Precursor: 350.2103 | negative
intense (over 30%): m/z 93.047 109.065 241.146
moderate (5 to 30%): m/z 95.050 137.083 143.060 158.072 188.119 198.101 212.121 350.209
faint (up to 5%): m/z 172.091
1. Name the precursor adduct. [M-H]-
2. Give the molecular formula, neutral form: C19H25N7
3. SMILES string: CCc1nc(CN2Cc3cnn(-c4ccncc4)c3CC(C)(C)C2)n[nH]1
4. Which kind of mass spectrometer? Bruker timsTOF Pro 2
5. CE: 40 eV
6. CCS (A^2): 194.3
